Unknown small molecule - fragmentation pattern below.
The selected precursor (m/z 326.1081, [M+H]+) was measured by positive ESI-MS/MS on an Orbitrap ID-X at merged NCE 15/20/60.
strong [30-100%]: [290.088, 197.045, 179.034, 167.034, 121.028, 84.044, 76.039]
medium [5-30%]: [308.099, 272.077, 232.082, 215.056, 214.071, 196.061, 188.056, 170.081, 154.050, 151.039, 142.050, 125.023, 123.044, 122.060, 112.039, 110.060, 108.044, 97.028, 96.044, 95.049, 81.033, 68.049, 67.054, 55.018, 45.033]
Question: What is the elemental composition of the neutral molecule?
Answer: C11H19NO10
Question: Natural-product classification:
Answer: Carbohydrates; Aminosugars and aminoglycosides
Question: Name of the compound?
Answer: 3,5-Dideoxy-5-((Hydroxyacetyl)amino)-D-glycero-D-galacto-2-nonulosonic Acid
Question: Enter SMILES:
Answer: O=C(CO)NC1C(O)CC(O)(C(=O)O)OC1C(O)C(O)CO
